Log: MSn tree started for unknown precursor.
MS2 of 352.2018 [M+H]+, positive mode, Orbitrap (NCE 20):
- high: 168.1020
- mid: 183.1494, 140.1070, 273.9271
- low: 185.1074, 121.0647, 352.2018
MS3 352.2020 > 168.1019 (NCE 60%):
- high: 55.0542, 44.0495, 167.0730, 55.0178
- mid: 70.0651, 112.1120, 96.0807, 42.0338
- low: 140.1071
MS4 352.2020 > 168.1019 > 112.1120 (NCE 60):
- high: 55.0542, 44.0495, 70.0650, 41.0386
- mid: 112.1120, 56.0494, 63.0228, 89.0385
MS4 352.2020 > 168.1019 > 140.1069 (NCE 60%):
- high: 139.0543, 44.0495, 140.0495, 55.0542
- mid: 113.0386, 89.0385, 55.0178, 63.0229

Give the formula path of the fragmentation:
C21H26N3O2+ -(C12H12N2)-> C9H14NO2+ -(C2O2)-> C7H14N+
C21H26N3O2+ -(C12H12N2)-> C9H14NO2+ -(CO)-> C8H14NO+
Question: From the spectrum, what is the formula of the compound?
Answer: C21H25N3O2
Question: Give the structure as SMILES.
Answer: c1(C(NC(=O)CN2CCCCCCC2=O)c2ccccn2)ccccc1
